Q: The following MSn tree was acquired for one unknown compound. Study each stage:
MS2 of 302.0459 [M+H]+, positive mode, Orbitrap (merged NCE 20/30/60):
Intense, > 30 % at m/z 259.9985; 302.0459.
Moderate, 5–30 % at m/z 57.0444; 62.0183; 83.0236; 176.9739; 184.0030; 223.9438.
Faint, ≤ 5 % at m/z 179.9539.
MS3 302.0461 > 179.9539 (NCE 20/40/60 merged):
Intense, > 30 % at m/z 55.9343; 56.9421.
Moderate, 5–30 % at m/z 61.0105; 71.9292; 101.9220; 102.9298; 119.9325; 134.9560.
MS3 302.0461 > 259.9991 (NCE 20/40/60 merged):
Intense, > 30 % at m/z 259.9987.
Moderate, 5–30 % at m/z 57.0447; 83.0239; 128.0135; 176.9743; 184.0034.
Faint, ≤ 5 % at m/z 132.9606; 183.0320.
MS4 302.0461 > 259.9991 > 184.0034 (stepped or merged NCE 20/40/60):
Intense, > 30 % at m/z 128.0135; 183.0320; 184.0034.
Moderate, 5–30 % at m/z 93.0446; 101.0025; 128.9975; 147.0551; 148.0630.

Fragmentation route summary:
C12H14Cl2N3O2+ -(C3H6)-> C9H8Cl2N3O2+
1. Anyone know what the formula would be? C12H13Cl2N3O2
2. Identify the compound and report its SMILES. Cc1n[nH]c(=O)n1-c1cc(OC(C)C)c(Cl)cc1Cl
